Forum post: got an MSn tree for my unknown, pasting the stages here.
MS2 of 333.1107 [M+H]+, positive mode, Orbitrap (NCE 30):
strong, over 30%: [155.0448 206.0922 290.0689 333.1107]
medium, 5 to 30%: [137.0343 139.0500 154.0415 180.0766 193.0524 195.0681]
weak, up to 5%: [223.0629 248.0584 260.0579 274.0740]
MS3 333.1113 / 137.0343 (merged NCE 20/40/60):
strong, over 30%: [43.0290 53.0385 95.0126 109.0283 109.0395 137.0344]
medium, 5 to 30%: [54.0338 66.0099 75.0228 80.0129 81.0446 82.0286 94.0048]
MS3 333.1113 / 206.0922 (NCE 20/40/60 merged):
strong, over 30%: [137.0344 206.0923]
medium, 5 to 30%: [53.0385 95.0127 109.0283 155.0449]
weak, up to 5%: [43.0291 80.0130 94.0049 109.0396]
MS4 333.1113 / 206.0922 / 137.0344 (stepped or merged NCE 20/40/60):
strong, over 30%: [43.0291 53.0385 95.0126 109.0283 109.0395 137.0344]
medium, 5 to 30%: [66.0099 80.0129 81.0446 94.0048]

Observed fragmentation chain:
C16H18ClN4O2+, minus C10H13ClN2 gives C6H5N2O2+
C16H18ClN4O2+, minus C6H6ClN gives C10H12N3O2+, minus C4H7N gives C6H5N2O2+
formula	C16H17ClN4O2
smiles	Cn1nc(C(=O)N2CCN(c3ccccc3Cl)CC2)ccc1=O
